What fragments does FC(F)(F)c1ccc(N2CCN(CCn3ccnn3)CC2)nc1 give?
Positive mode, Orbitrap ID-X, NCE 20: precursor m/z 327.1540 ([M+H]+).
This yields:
258.121 | 100 C12H15F3N3+; 307.148 | 32 C14H17F2N6+; 215.079 | 10 C10H10F3N2+; 327.154 | 10 C14H18F3N6+; 189.063 | 2 C8H8F3N2+
